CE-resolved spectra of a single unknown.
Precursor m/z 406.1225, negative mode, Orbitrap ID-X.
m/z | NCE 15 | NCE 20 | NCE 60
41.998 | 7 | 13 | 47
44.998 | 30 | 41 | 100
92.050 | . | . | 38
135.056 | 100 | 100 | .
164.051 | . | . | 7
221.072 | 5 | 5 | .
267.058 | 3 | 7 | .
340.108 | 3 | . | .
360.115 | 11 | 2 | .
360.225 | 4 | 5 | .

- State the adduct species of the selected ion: [M+HCOO]-
- Main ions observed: 360.115 C18H16F2N3O3-; 135.056 C7H7N2O-; 92.050 C6H6N-; 41.998 CNO-
- Empirical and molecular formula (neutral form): C18H17F2N3O3
- Assigned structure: COc1cc(F)c(C2CNC(=O)C2NC(=O)Nc2ccccc2)c(F)c1
